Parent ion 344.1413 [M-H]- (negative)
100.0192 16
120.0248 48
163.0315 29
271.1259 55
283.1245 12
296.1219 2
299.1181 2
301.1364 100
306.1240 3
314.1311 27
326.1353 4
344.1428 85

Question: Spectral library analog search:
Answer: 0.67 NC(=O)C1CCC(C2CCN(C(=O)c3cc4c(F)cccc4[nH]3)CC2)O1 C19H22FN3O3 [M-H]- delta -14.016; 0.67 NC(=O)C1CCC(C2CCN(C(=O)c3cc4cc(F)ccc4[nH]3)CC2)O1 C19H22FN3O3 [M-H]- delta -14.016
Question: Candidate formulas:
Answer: C18H20FN3O3 (-0.8 ppm), C12H26Cl2FN5O (-3.7 ppm), C16H20ClN7 (+4.9 ppm), C10H21F2N5O6 (+7.5 ppm), C14H24FN5S2 (+8.3 ppm); 60 CHNOPSFCl formulas within 10 ppm
Question: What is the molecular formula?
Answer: C18H20FN3O3
Question: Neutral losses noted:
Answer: CH2O (formaldehyde) to 314.1311; CHNO (isocyanic acid) to 301.1364
Question: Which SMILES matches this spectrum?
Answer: N#Cc1cc(C(=O)N2CCC(C3OCCC3C(N)=O)CC2)ccc1F
Question: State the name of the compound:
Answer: (2R,3S)-2-[1-(3-cyano-4-fluorobenzoyl)piperidin-4-yl]oxolane-3-carboxamide
Question: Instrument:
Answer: Bruker timsTOF Pro 2
Question: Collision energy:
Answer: stepped 20/40/60 eV
Question: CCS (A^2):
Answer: 180.3
